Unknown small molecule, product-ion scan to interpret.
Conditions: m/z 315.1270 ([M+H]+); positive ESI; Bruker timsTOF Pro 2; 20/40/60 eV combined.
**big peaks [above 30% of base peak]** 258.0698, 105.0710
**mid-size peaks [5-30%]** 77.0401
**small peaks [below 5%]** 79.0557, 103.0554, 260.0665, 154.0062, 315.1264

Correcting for [M+H]+, the parent compound comes out at 315.1270 - 1.0073 = 314.1197 Da.
Mass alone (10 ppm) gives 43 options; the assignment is C18H19ClN2O, error +3.6 ppm, RDBE 10.
Fragments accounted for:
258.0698 C15H13ClNO+, loss of C3H7N
105.0710 C8H9+, loss of C10H11ClN2O
103.0554 C8H7+, loss of C10H13ClN2O
79.0557 C6H7+, loss of C12H13ClN2O
77.0401 C6H5+, loss of C12H15ClN2O; phenyl
Substructure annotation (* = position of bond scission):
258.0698 *C(=O)c1ccc(NCc2ccccc2C)cc1Cl
105.0710 *Cc1ccccc1C
103.0554 *Cc1ccccc1C
79.0557 *c1ccccc1*
Confirmed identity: 2-chloro-N-cyclopropyl-4-{[(2-methylphenyl)methyl]amino}benzamide, C18H19ClN2O, Cc1ccccc1CNc1ccc(C(=O)NC2CC2)c(Cl)c1
